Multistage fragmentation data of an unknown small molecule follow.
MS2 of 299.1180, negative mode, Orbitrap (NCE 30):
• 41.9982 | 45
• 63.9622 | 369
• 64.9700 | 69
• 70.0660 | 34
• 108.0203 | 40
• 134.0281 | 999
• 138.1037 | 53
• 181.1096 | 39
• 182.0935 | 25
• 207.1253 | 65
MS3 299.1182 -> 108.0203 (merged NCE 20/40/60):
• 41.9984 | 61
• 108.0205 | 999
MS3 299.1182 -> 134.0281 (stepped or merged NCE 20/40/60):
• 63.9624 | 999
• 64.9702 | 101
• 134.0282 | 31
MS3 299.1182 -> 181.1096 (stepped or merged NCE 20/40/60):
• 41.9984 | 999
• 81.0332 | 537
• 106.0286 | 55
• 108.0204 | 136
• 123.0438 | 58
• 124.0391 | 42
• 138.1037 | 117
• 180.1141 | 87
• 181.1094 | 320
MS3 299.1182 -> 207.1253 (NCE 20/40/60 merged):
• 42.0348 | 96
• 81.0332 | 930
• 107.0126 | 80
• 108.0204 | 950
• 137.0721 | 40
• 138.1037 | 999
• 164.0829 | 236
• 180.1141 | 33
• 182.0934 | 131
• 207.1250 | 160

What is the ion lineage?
C12H19N4O3S- -(C8H17NO2S)-> C4H2N3O-
C12H19N4O3S- -(C8H11N3O)-> C4H8NO2S-
C12H19N4O3S- -(C4H6O2S)-> C8H13N4O-
C12H19N4O3S- -(C2H4O2S)-> C10H15N4O-
ADDUCT: [M-H]-
FORMULA: C12H20N4O3S
SMILES: CC(C)(C)n1cc(NC(=O)N2CCS(=O)(=O)CC2)cn1
